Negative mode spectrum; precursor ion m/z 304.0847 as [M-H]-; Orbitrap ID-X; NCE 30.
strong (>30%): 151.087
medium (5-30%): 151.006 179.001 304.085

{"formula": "C15H16ClN3O2", "fragments": "179.001 C8H4ClN2O-", "smiles": "c1ccc(Cl)c(-c2nnc(NC(=O)C3CCCCC3)o2)c1"}
